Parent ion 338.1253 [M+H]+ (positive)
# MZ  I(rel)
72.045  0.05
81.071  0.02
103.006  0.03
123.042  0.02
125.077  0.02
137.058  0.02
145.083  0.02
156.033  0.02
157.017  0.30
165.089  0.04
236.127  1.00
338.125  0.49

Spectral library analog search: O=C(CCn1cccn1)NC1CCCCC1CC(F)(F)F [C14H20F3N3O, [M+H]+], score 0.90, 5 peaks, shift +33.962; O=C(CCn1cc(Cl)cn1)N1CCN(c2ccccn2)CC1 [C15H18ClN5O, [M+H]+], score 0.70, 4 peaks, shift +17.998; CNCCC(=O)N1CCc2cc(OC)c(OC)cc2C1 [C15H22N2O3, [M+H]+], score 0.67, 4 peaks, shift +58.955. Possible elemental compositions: C14H16FN5O4 (-1.8 ppm), C14H19ClF3N3O (+3.4 ppm), C9H22ClF2N5O2S (+8.7 ppm), C15H25Cl2NO3 (-9.3 ppm); 59 CHNOPSFCl formulas within 10 ppm. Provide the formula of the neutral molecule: C14H19ClF3N3O. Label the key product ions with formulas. 236.127 C11H17F3NO+; 165.089 C8H12F3+; 157.017 C6H6ClN2O+; 72.045 C3H6NO+. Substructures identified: amide; pyrazole; trifluoromethyl; aryl chloride. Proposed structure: O=C(CCn1cc(Cl)cn1)NC1CCCCC1CC(F)(F)F. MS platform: Bruker timsTOF Pro 2. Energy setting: stepped 20/40/60 eV.
